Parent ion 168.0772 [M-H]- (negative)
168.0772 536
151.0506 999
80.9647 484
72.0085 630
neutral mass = 169.0851
candidate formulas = C7H11N3O2 (-3.8 ppm)
formula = C7H11N3O2
fragments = 151.0506 C7H7N2O2-, 72.0085 C2H2NO2-
rdbe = 4
instrument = Orbitrap ID-X
collision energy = NCE 30
